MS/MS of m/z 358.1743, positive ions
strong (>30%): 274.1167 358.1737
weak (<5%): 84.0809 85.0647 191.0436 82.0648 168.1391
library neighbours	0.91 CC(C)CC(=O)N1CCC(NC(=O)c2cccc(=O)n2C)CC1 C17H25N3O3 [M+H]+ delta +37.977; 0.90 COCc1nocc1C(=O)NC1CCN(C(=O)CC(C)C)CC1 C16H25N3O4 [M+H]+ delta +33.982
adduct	[M+H]+
formula	C17H22F3N3O2
fragments	274.1167 C12H15F3N3O+; 85.0647 C5H9O+; 84.0809 C5H10N+
rdbe	7
smiles	CCC(C)C(=O)N1CCC(N(C(=O)C(F)(F)F)c2cccnc2)CC1
name	2,2,2-trifluoro-N-[1-(2-methylbutanoyl)piperidin-4-yl]-N-(pyridin-3-yl)acetamide
instrument	Bruker timsTOF Pro 2
collision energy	20 eV
ccs	180.7
